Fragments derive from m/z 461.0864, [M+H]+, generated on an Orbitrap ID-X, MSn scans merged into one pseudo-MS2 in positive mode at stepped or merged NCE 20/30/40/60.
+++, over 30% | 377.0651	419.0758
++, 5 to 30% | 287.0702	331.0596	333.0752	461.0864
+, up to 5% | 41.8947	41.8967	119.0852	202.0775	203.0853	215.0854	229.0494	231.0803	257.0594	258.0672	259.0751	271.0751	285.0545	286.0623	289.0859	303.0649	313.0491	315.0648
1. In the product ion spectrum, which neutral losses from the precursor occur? C2H2O (ketene) to 419.0758
2. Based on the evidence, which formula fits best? C25H16O9
3. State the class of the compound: 1-benzopyrans
4. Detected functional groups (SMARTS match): carboxylic acid, ester, lactone, benzene ring
5. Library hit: 6-Carboxyfluorescein diacetate
6. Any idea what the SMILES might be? c1c(OC(C)=O)ccc2c1Oc1cc(OC(C)=O)ccc1C21OC(=O)c2ccc(C(=O)O)cc21
